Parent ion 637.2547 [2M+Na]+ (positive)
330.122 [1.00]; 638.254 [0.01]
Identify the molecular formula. C18H17N3O2. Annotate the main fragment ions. 330.122 C18H17N3NaO2+. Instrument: Bruker timsTOF Pro 2. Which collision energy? 20 eV. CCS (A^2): 266.2.
